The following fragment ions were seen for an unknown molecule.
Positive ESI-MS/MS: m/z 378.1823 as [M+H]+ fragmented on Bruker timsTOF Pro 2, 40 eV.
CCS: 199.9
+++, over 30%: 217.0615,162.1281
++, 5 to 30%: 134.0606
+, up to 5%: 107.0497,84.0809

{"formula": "C22H23N3O3", "groups": "amide, phenol, methoxy, benzene ring, piperidine, pyrazole", "smiles": "COc1ccc(-n2cc(O)c(C(=O)N3CCC(c4ccccc4)CC3)n2)cc1"}
